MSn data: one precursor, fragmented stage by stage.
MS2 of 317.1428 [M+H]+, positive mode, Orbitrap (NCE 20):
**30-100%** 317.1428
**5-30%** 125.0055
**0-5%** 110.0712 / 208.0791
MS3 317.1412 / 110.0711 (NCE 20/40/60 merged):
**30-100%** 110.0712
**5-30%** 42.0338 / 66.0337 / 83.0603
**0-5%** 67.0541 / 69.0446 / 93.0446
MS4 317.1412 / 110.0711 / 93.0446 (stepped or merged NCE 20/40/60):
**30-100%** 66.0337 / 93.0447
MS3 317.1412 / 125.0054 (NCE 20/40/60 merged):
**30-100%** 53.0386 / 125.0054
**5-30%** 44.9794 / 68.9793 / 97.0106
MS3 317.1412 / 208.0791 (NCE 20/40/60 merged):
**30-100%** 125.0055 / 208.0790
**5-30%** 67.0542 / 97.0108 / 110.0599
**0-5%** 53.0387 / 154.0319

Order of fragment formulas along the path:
C16H21N4OS+, minus C11H13NOS gives C5H8N3+, minus H3N gives C5H5N2+
C16H21N4OS+, minus C10H16N4 gives C6H5OS+
C16H21N4OS+, minus C5H7N3 gives C11H14NOS+
1. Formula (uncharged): C16H20N4OS
2. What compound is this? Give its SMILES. Cc1csc(C(=O)N2CCC(Nc3cc(C)ncn3)CC2)c1
